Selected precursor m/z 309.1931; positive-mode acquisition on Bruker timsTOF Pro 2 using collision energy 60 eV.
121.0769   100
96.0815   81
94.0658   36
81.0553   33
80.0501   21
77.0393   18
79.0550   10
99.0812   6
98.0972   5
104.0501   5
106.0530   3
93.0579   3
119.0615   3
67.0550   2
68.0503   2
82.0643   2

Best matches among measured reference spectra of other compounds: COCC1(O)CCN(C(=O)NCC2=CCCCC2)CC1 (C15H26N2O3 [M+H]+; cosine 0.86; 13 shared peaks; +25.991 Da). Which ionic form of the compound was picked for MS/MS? [M+H]+. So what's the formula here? C15H24N4O3. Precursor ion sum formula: C15H25N4O3+. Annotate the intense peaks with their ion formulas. 121.0769 C7H9N2+, 104.0501 C7H6N+, 99.0812 C6H11O+, 98.0972 C6H12N+, 96.0815 C6H10N+, 94.0658 C6H8N+, 80.0501 C5H6N+, 79.0550 C6H7+. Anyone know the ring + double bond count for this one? 6. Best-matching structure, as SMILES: COCC1(O)CCN(C(=O)NC2CCc3cn[nH]c3C2)CC1.
